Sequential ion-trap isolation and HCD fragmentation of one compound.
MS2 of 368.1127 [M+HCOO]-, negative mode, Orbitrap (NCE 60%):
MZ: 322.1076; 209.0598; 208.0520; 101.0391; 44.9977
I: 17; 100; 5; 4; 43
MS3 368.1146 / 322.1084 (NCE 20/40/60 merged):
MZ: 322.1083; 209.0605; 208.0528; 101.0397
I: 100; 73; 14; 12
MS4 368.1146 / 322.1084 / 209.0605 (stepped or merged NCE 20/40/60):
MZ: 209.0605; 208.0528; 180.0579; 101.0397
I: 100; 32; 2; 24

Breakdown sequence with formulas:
C20H18NO6-, minus CH2O2 gives C19H16NO4-, minus C5H7NO2 gives C14H9O2-
{"formula": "C19H17NO4", "class": "Phenylpropanoids and polyketides > 2-arylbenzofuran flavonoids", "smiles": "O=C(c1c(-c2ccccc2)oc2ccc(O)cc12)N1CCOCC1"}
